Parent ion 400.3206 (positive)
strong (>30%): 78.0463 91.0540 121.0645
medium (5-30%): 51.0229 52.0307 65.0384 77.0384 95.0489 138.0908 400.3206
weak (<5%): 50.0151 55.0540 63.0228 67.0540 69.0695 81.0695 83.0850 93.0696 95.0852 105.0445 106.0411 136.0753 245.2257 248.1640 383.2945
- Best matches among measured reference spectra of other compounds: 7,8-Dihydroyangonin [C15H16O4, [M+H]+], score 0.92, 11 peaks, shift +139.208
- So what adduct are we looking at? [M+H]+
- Which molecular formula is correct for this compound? C26H41NO2
- Formula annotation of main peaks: 138.0908 C8H12NO+; 121.0645 C8H9O+; 91.0540 C7H7+; 78.0463 C6H6+; 77.0384 C6H5+; 65.0384 C5H5+; 52.0307 C4H4+; 51.0229 C4H3+
- Class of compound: Benzenoids > Phenol ethers
- Where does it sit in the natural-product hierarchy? Fatty acids / Fatty amides
- Molecular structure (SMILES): CCCCCC=CCC=CCCCCCCCC(=O)NCc1cccc(OC)c1
- What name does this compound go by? (9Z,12Z)-N-(3-Methoxybenzyl)Octadeca-9,12-Dienamide
- Has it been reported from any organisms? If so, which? Lepidium meyenii
- MS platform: Orbitrap ID-X, MSn scans merged into one pseudo-MS2
- CE: stepped or merged NCE 20/30/40/60
